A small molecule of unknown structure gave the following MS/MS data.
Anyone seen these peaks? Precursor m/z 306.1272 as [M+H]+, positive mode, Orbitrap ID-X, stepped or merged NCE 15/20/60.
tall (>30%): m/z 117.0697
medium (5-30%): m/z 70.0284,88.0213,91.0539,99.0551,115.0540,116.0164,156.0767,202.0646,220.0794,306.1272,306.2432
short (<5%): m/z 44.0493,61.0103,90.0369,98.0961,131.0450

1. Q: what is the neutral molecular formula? C15H19N3O2S
2. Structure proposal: O=C1NCCN1C(=O)N1CCSC(c2ccccc2)CC1
